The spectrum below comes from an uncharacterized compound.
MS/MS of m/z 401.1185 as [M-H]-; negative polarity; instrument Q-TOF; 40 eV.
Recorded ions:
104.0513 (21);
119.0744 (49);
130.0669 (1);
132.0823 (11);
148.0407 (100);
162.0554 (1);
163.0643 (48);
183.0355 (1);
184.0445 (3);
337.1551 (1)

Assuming [M-H]-, what neutral mass results? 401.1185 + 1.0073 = 402.1258 Da.
Formula: C20H22N2O5S, +2.1 ppm, RDBE 11 (one of 176 candidates at 10 ppm).
Fragments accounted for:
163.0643 C9H9NO2-, loss of C11H12NO3S
148.0407 C8H6NO2-, loss of C12H15NO3S
132.0823 C9H10N-, loss of C11H11NO5S
119.0744 C8H9N-, loss of C12H12NO5S
104.0513 C7H6N-, loss of C13H15NO5S
Fragment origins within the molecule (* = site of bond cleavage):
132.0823 *N1CCCc2ccccc21
Note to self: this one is CCNS(=O)(=O)c1ccc(C(=O)OCC(=O)N2CCCc3ccccc32)cc1, C20H22N2O5S.
